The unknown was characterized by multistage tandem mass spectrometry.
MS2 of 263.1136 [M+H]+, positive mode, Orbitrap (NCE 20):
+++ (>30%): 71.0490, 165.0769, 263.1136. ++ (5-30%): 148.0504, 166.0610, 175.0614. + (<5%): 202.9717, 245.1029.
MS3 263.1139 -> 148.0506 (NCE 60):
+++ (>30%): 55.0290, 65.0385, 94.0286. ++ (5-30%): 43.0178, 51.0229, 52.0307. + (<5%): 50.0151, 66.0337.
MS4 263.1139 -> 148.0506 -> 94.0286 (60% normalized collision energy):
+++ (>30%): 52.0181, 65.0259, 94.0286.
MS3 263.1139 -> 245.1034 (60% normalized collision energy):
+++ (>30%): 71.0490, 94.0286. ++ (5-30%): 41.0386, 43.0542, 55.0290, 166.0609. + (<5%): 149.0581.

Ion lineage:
C12H15N4O3+ -(C5H9NO2)-> C7H6N3O+ -(C2H2N2)-> C5H4NO+
C12H15N4O3+ -(H2O)-> C12H13N4O2+
Formula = C12H14N4O3
Smiles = O=C(NCc1nc(-c2ccco2)n[nH]1)C1CCCO1
